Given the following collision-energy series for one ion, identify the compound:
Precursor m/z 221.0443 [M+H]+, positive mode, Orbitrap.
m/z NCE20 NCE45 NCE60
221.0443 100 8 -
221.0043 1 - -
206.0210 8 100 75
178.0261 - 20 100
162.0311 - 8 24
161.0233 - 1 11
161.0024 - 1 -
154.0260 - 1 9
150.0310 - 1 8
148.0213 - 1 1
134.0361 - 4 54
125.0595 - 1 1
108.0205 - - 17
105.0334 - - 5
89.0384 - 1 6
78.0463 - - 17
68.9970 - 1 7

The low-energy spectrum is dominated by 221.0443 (C11H9O5+), the high-energy spectrum by 178.0261 (C9H6O4+).
{"fragments": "206.0210 C10H6O5+; 178.0261 C9H6O4+; 162.0311 C9H6O3+; 161.0233 C9H5O3+; 134.0361 C8H6O2+", "formula": "C11H8O5", "smiles": "COc1cccc2oc(C(=O)O)cc(=O)c12", "name": "5-METHOXY-4-OXO-4H-CHROMENE-2-CARBOXYLIC ACID"}
